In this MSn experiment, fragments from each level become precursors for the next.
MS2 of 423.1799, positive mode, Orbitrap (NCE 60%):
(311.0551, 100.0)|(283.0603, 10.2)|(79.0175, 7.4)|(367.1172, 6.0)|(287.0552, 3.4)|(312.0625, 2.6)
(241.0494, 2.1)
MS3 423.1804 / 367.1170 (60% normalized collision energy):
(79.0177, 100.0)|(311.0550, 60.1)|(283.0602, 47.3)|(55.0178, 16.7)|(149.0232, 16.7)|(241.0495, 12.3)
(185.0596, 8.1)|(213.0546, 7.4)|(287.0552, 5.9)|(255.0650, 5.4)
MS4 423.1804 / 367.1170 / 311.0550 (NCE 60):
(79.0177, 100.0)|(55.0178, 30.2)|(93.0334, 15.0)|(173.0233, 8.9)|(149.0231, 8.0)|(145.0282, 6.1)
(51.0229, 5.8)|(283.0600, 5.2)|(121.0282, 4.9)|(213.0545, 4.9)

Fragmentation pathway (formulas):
C25H27O6+, minus C4H8 gives C21H19O6+, minus C4H8 gives C17H11O6+
Precursor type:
[M+H]+
What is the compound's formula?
C25H26O6
What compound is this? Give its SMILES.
CC(C)=CCc1cc(-c2cc(=O)c3c(O)cc(O)c(CC=C(C)C)c3o2)cc(O)c1O
Common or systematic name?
Epimedokoreanin B
